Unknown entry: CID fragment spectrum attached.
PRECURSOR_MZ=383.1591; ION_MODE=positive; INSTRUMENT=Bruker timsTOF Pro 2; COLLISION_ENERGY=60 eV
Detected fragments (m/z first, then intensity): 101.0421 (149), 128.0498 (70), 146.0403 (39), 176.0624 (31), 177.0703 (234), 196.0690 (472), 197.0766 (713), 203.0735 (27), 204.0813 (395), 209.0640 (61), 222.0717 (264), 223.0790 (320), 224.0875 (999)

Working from [M+H]+: M = 383.1591 - 1.0073 = 382.1518 Da.
At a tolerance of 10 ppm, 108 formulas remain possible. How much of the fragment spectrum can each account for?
C22H23FN2OS +0.8 ppm, 100%
C13H26N4O7S -1.0 ppm, 88%
C9H22F4N8O2S -1.1 ppm, 94%
C14H19FN8O4 +1.3 ppm, 88%
C12H21F3N8OS +1.9 ppm, 88%
Top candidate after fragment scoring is C22H23FN2OS at +0.8 ppm with RDBE 12.
Consistent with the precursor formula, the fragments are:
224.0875 C15H11FN+, loss of C7H13NOS
223.0790 C15H10FN+, loss of C7H14NOS
222.0717 C15H9FN+, loss of C7H15NOS
209.0640 C14H8FN+, loss of C8H16NOS
204.0813 C15H10N+, loss of C7H14FNOS
177.0703 C14H9+, loss of C8H15FN2OS
146.0403 C9H5FN+, loss of C13H19NOS
128.0498 C9H6N+, loss of C13H18FNOS
101.0421 C5H9S+, loss of C17H15FN2O
Proposed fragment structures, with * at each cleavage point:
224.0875 *Cc1c(-c2ccccc2)[nH]c2ccc(F)cc12
223.0790 *Cc1c(-c2ccccc2)[nH]c2ccc(F)cc12
222.0717 *Cc1c(-c2ccccc2)[nH]c2ccc(F)cc12
209.0640 *c1c(-c2ccccc2)[nH]c2ccc(F)cc12
We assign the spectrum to 3-(5-fluoro-2-phenyl-1H-indol-3-yl)-N-(thian-4-yl)propanamide, formula C22H23FN2OS, SMILES O=C(CCc1c(-c2ccccc2)[nH]c2ccc(F)cc12)NC1CCSCC1.
